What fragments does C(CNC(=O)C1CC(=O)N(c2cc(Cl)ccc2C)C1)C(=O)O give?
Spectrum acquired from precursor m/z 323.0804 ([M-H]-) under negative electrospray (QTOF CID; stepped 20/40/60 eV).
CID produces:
mz_array = [70.0302,98.0251,110.0251,140.0272,170.0459,182.0458,251.0604,323.0819]
intensity_array = [3,100,42,20,21,57,18,46]
ion = ["C3H4NO-","C4H4NO2-","C5H4NO2-","C7H7ClN-","C7H8NO4-","C8H8NO4-","C12H12ClN2O2-","C15H16ClN2O4-"]
